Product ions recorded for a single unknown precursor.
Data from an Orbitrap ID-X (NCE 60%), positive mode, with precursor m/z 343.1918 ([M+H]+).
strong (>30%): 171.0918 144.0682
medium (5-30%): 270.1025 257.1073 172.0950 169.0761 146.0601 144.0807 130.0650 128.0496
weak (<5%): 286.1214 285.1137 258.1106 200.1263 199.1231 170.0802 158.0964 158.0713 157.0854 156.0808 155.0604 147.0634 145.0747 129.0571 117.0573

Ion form [M+H]+; neutral M computed as 343.1918 - 1.0073 = 342.1845.
Mass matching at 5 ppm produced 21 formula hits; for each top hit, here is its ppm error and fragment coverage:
C22H22N4 +0.2 ppm, 87%
C12H20F2N10 +1.4 ppm, 80%
C9H21F3N10O -1.9 ppm, 66%
C14H26N6O2S +2.1 ppm, 41%
C19H23FN4O -3.1 ppm, 82%
Top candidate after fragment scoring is C22H22N4 at +0.2 ppm with RDBE 14.
Assign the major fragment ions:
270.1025 C18H12N3+, loss of C4H11N
171.0918 C11H11N2+, loss of C11H12N2
169.0761 C11H9N2+, loss of C11H14N2
144.0682 C9H8N2+, loss of C13H15N2
128.0496 C9H6N+, loss of C13H17N3
Assigned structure CCn1c(=NN=c2ccc3ccccc3n2CC)ccc2ccccc21; molecular formula C22H22N4.
